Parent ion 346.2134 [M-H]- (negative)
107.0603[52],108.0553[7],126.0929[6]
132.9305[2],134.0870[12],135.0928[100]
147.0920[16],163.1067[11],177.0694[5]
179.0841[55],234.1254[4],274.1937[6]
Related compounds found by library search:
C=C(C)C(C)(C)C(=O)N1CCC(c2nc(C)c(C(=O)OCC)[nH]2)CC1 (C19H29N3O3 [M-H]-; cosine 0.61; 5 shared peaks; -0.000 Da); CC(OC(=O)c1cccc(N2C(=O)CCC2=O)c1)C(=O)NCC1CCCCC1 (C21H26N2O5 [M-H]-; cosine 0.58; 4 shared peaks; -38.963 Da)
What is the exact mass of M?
347.2209
Formula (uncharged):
C19H29N3O3
Which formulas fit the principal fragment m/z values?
179.0841 C9H11N2O2-; 147.0920 C9H11N2-; 135.0928 C8H11N2-; 134.0870 C8H10N2-; 107.0603 C6H7N2-
Give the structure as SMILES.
CCOC(=O)c1[nH]c(C2CCN(C(=O)C(C)(C)C3CC3)CC2)nc1C
MS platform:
Bruker timsTOF Pro 2
Which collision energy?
60 eV
Collision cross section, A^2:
205.8
